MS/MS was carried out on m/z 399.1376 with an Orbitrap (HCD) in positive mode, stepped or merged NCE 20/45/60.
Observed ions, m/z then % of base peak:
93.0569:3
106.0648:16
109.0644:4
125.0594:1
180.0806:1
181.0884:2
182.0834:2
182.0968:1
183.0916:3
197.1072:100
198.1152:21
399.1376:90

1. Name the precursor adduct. [M+H]+
2. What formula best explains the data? C21H22N2O4S
3. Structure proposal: COc1ccc(OC)c(S(=O)(=O)Nc2cccc(CCc3ccccn3)c2)c1
4. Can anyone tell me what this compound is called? 2,5-dimethoxy-N-[3-(2-pyridin-2-ylethyl)phenyl]benzenesulfonamide
